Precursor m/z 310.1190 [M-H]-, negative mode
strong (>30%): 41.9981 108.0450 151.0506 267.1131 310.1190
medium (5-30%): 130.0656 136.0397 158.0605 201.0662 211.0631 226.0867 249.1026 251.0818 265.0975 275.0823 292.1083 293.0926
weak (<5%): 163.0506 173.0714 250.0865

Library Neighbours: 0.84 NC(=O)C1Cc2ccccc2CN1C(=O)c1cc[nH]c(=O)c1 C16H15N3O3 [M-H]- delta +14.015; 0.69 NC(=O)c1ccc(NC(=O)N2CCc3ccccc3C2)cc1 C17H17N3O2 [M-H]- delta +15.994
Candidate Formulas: C11H18N7O2P (+1.0 ppm), C17H17N3O3 (-2.3 ppm), C8H19FN7O3P (-2.7 ppm), C10H22FN5OS2 (+4.2 ppm), C11H22ClN3O5 (+4.8 ppm); 19 CHNOPSFCl formulas within 5 ppm
Formula: C17H17N3O3
Fragments: 151.0506 C7H7N2O2-; 108.0450 C6H6NO-; 41.9981 CNO-
Smiles: c1ccc2c(c1)CN(C(=O)c1cc(C)[nH]c(=O)c1)C(C(N)=O)C2
Instrument: Orbitrap ID-X
Collision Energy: NCE 30
